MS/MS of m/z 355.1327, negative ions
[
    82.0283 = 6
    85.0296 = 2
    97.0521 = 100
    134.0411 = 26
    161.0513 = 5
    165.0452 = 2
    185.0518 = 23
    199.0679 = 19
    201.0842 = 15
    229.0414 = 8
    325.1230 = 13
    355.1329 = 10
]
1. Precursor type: [M-H]-
2. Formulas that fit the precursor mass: C17H17FN6O2 (+0.8 ppm), C13H22F2N2O7 (+1.3 ppm), C16H22ClFN4O2 (-4.4 ppm), C9H21F5N6OS (-5.0 ppm), C15H16F4N6 (+7.6 ppm); 78 CHNOPSFCl formulas within 10 ppm
3. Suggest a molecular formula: C17H17FN6O2
4. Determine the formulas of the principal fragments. 199.0679 C12H8FN2-; 185.0518 C11H6FN2-; 97.0521 C3H5N4-
5. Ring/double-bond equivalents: 12
6. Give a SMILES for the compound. Cn1ncnc1NC(=O)C1CCOC1c1ccnn1-c1ccc(F)cc1
7. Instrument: Bruker timsTOF Pro 2
8. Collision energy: 40 eV
9. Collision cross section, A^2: 179.4
